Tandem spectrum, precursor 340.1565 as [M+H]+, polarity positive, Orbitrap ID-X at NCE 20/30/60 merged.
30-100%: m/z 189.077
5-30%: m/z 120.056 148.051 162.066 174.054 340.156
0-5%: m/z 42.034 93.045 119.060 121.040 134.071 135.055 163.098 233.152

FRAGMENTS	189.077 C9H9N4O+, 174.054 C8H6N4O+
FORMULA	C18H18FN5O
SMILES	n1(C)cc(C(=O)Nc2ccc(F)c(C3CC3)c2)c(-c2cnn(C)c2)n1
